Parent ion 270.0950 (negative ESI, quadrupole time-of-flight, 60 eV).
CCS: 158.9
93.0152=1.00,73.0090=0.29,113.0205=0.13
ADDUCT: [M-H]-
FORMULA: C13H15F2NO3
FRAGMENTS: 113.0205 C6H3F2-
SMILES: O=C(NCC1(O)CCOCC1)c1cc(F)ccc1F
